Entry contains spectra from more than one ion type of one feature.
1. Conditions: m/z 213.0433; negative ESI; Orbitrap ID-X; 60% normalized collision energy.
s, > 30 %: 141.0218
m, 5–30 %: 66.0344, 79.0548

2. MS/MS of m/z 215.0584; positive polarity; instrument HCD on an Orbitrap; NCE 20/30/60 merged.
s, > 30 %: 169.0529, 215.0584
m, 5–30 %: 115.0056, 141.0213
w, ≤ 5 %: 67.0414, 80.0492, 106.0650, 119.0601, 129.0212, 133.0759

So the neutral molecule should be 214.0506 from 213.0433 as [M-H]-; 214.0511 from 215.0584 as [M+H]+.
Question: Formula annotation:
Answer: C9H11ClN2O2
Question: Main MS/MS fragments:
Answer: from the [M+H]+ precursor, 169.0529 C8H10ClN2+; 141.0213 C6H6ClN2+; 129.0212 C5H6ClN2+; 115.0056 C4H4ClN2+
Question: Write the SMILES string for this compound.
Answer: CC(C(=O)O)n1cc(Cl)c(C2CC2)n1
